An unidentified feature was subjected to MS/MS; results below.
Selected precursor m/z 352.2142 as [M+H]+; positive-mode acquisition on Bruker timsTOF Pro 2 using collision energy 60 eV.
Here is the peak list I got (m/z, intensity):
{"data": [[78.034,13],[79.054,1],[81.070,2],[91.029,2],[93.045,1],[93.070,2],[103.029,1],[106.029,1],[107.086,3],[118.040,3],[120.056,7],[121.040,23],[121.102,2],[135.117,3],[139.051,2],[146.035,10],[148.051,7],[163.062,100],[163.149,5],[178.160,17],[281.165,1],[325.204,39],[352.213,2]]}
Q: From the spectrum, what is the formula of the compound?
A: C20H25N5O
Q: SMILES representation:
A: CC(NC(=O)c1ccc(-n2cncn2)nc1)C12CC3CC(CC(C3)C1)C2
